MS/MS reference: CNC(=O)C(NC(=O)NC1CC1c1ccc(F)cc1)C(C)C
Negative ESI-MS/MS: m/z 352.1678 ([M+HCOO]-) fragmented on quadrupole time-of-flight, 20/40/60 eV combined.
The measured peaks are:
112.0273 43
129.1029 5
155.0826 100
306.1624 6
Ion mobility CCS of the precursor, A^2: 187.6
